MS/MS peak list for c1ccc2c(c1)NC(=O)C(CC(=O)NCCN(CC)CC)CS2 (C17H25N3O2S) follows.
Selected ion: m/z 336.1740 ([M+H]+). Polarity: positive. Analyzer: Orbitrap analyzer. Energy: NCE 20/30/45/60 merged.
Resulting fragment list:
low [0-5%]: m/z 74.096 99.068 110.060 174.037 202.032 220.042 318.163
mid [5-30%]: m/z 86.060 100.112 136.021 138.055 164.016 201.048 245.074
high [30-100%]: m/z 150.037 178.032 263.085 336.174
